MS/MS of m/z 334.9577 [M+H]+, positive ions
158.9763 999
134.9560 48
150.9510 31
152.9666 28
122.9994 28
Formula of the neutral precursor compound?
C12H9Cl3N2OS
Which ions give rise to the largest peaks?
158.9763 C7H5Cl2+
Which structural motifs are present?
benzene ring; thiazole; aryl chloride
Structural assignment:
O=C(CCl)N=c1sccn1Cc1ccc(Cl)cc1Cl
Instrument:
Orbitrap ID-X
Energy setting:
NCE 60
